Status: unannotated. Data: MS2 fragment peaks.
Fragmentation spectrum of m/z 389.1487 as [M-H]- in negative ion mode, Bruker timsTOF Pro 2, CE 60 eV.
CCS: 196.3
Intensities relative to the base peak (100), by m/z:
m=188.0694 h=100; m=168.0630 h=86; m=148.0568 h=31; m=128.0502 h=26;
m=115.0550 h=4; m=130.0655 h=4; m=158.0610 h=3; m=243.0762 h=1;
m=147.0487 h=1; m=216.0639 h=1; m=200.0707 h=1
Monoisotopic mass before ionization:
390.1555
Major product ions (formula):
188.0694 C9H9F3N-; 168.0630 C9H8F2N-; 148.0568 C9H7FN-; 128.0502 C9H6N-; 115.0550 C9H7-
Q: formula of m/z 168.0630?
C9H8F2N-
What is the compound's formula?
C21H21F3N2O2
Resolved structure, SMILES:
CC(=O)N1Cc2ccccc2CC1C(=O)Nc1cccc(CCC(F)(F)F)c1
